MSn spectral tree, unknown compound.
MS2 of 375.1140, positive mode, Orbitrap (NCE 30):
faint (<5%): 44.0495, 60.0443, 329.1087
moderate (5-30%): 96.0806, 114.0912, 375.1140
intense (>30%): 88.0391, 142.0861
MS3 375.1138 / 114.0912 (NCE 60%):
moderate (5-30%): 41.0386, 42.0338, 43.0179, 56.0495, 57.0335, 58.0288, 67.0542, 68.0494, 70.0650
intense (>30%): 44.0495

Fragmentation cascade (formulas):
C16H24ClN2O4S+, minus C10H12ClNO3S gives C6H12NO+
Adduct: [M+H]+
Formula: C16H23ClN2O4S
Smiles: CC(C)c1ccc(Cl)c(S(=O)(=O)NC2CCN(CC(=O)O)CC2)c1
